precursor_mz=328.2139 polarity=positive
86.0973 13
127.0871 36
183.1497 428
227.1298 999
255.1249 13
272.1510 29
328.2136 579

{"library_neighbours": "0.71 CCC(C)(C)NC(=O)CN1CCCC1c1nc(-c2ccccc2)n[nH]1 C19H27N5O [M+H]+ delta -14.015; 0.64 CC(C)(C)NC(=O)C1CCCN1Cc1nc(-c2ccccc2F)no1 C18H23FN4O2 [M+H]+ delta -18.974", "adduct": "[M+H]+", "formula": "C18H25N5O", "fragments": "227.1298 C13H15N4+, 183.1497 C10H19N2O+, 127.0871 C6H11N2O+", "smiles": "CC(C)(C)NC(=O)C1CCCN1Cc1ncnn1-c1ccccc1", "instrument": "Bruker timsTOF Pro 2", "collision_energy": "20 eV", "ccs": "183.2"}
